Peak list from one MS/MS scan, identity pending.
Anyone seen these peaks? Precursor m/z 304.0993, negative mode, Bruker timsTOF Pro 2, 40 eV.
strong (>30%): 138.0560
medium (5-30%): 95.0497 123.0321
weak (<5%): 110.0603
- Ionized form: [M-H]-
- Neutral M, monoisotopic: 305.1063
- Precursor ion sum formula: C16H15FNO4-
- Fragment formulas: 138.0560 C7H8NO2-; 123.0321 C6H5NO2-; 110.0603 C6H8NO-; 95.0497 C6H7O-
- Write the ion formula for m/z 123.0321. C6H5NO2-
- Proposed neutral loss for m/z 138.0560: C9H7FO2
- Provide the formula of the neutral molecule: C16H16FNO4
- Number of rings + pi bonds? 9
- Functional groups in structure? carboxylic acid, amide, benzene ring, furan, aryl fluoride
- Can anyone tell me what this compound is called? 3-[(2-ethylfuran-3-yl)formamido]-2-(4-fluorophenyl)propanoic acid
- Identify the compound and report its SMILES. CCc1occc1C(=O)NCC(C(=O)O)c1ccc(F)cc1
